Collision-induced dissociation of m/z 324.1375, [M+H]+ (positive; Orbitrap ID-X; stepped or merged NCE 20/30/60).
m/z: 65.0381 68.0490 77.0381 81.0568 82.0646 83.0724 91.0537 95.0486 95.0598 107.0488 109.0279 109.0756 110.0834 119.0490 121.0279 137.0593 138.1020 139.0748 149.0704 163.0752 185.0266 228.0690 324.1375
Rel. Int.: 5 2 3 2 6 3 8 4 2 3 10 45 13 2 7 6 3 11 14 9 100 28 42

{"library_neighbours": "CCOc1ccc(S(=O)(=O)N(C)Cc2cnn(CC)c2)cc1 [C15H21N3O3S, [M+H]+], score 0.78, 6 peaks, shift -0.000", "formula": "C15H21N3O3S", "fragments": "228.0690 C10H14NO3S+, 185.0266 C8H9O3S+, 110.0834 C6H10N2+, 109.0756 C6H9N2+, 95.0486 C6H7O+, 91.0537 C7H7+, 77.0381 C6H5+, 65.0381 C5H5+", "diagnostic_ions": "77.0381 = phenyl", "smiles": "c1(OCC)ccc(S(=O)(=O)N(C)Cc2cnn(C)c2C)cc1"}
